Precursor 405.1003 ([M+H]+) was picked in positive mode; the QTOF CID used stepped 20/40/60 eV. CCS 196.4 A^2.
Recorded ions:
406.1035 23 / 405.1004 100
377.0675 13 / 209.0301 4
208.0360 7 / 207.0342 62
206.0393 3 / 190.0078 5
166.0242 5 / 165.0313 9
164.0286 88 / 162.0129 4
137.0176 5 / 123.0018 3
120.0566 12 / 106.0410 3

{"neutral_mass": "404.0919", "fragments": "377.0675 C17H12F3N4OS+, 207.0342 C8H7N4OS+, 190.0078 C8H4N3OS+", "neutral_losses": "C2H4 (ethylene) to 377.0675", "formula": "C19H15F3N4OS", "groups": "amide, benzene ring, thiazole, pyrimidine, trifluoromethyl", "smiles": "O=C(NC1(c2cccc(C(F)(F)F)c2)CCC1)c1cnc(-c2ncccn2)s1", "name": "2-(pyrimidin-2-yl)-N-{1-[3-(trifluoromethyl)phenyl]cyclobutyl}-1,3-thiazole-5-carboxamide"}
